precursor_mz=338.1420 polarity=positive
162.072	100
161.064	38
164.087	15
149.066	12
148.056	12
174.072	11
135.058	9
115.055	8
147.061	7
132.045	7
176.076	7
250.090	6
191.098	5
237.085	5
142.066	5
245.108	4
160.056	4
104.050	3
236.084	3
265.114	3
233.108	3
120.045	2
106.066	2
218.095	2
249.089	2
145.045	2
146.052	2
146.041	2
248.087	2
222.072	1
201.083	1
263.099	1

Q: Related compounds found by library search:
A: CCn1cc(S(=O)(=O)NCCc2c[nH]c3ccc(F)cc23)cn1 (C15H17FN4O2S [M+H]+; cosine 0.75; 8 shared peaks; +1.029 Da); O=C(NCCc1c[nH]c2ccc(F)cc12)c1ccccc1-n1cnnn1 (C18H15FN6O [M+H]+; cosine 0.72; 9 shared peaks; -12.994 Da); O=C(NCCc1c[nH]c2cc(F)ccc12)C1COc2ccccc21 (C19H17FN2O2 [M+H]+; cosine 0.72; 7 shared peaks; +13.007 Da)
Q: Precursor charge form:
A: [M+H]+
Q: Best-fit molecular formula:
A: C18H16FN5O
Q: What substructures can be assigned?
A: amide, benzene ring, indole, aryl fluoride
Q: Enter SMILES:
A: c1c(F)ccc2[nH]cc(CCNC(=O)Cn3nnc4ccccc43)c12
Q: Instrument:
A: Bruker timsTOF Pro 2
Q: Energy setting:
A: 40 eV
Q: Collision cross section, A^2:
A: 172.3
